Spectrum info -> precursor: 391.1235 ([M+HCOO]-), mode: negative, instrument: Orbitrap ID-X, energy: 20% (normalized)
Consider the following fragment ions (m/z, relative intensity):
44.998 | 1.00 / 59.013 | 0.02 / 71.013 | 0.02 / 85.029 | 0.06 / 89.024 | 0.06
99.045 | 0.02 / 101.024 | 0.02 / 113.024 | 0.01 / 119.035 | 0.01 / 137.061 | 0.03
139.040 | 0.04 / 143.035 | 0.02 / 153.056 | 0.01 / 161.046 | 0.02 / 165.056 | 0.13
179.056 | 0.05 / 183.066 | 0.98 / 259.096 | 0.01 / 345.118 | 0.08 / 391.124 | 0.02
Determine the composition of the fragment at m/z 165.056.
C9H9O3-
Single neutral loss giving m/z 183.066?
C7H12O7
Diagnostic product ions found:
59.013 = acetate or sugar cross-ring ion
What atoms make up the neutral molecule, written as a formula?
C15H22O9
Compound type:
Prenol lipids / Terpene glycosides
Biosynthetic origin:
Terpenoids; Monoterpenoids; Iridoids monoterpenoids
Which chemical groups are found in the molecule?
alcohol, glycoside
Annotated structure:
OCC1=CC(O)C2C=COC(OC3OC(CO)C(O)C(O)C3O)C12
Chemical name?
Aucubin
What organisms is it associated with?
Veronica persica, Plantago lanceolata and 175 more
